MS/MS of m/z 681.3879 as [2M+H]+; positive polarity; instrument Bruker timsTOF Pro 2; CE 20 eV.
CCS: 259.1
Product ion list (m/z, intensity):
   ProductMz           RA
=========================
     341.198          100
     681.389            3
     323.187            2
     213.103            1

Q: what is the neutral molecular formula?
C19H24N4O2
Which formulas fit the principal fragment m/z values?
341.198 C19H25N4O2+
Double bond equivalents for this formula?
10
Resolved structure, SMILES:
CC(C)n1ncc(C(=O)NCC2CCCC(=O)N2)c1-c1ccccc1
Assigned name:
N-{[(2R)-6-oxopiperidin-2-yl]methyl}-5-phenyl-1-(propan-2-yl)-1H-pyrazole-4-carboxamide
